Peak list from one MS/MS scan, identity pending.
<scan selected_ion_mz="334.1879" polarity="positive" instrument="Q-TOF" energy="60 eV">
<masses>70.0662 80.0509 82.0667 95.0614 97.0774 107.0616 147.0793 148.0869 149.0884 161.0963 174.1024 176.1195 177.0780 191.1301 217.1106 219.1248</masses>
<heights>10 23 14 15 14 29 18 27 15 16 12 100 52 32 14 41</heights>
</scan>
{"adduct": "[M+H]+", "formula": "C16H23N5O3", "smiles": "C1CN(C(=O)NCc2cc(C)nc(N3CCCC3)n2)CC1C(=O)O", "name": "1-({[6-methyl-2-(pyrrolidin-1-yl)pyrimidin-4-yl]methyl}carbamoyl)pyrrolidine-3-carboxylic acid"}
